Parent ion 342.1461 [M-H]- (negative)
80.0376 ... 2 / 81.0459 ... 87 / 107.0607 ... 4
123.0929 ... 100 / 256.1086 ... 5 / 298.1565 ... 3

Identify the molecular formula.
C18H21N3O4
Q: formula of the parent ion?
C18H20N3O4-
Identify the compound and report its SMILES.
Cc1c(C(=O)NC(C(=O)O)c2ccc3c(c2)CCO3)cnn1C(C)C
MS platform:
Bruker timsTOF Pro 2
CE:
40 eV
Collision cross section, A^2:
196.5
